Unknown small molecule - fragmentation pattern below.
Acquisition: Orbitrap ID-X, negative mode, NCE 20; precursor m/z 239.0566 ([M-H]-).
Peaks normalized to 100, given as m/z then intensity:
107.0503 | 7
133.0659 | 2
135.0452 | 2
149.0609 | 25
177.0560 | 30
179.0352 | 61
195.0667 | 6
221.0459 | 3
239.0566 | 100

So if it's [M-H]-, the molecule itself is 239.0566 + 1.0073 = 240.0639 Da.
There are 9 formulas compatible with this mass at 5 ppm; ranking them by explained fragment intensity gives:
C11H12O6 +2.0 ppm, 100%
C9H14F2O3S +2.9 ppm, 79%
C7H8F4N4O +1.9 ppm, 8%
The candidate C11H12O6 wins on explained fragment intensity; error +2.0 ppm, RDBE 6.
Taking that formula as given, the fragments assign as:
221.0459 C11H9O5-, loss of water (H2O)
195.0667 C10H11O4-, loss of carbon dioxide (CO2)
179.0352 C9H7O4-, loss of acetic acid (C2H4O2)
177.0560 C10H9O3-, loss of CH2O3
149.0609 C9H9O2-, loss of C2H2O4
107.0503 C7H7O-, loss of C4H4O5
What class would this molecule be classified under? Phenylpropanoids and polyketides / Phenylpropanoic acids
Organism(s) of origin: Vicia faba
The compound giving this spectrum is Eucomic acid, C11H12O6, SMILES O=C(O)CC(O)(Cc1ccc(O)cc1)C(=O)O.
